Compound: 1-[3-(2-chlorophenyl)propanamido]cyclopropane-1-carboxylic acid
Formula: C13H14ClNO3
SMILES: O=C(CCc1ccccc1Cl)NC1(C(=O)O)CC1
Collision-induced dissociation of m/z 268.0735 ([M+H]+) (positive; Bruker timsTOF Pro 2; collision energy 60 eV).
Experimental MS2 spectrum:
intense [over 30%]: 77.0394	103.0548	125.0161
moderate [5 to 30%]: 89.0393	99.0004	102.0474	139.0316
faint [up to 5%]: 101.0387	102.0568
CCS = 152.1
